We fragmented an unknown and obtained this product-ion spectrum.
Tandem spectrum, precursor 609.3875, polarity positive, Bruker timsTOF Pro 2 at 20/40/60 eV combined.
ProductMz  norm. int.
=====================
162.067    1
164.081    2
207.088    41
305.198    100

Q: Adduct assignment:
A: [2M+H]+
Q: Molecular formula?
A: C16H24N4O2
Q: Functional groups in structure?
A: amide; pyrazole
Q: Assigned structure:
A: Cc1nc(-c2cnn(C)c2)oc1C(=O)NC(C)(C)C(C)(C)C
